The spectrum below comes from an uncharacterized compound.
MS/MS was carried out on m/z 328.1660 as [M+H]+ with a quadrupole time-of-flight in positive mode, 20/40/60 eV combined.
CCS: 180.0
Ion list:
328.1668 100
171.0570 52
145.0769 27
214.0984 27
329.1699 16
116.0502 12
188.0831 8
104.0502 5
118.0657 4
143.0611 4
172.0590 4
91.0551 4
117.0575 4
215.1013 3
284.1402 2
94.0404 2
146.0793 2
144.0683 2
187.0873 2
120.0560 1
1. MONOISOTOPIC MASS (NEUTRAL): 327.1583
2. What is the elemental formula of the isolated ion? C18H22N3O3+
3. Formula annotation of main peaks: 214.0984 C12H12N3O+; 171.0570 C10H7N2O+; 145.0769 C9H9N2+
4. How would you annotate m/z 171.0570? C10H7N2O+
5. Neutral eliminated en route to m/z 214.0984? C6H10O2
6. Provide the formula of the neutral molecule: C18H21N3O3
7. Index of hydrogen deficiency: 10
8. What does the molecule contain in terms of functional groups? amide; alcohol; benzene ring; imidazole
9. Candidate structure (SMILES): O=C(NC1CC(O)C12CCOCC2)c1cncn1-c1ccccc1
10. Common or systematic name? N-[(1R,3R)-3-hydroxy-7-oxaspiro[3.5]nonan-1-yl]-1-phenyl-1H-imidazole-5-carboxamide
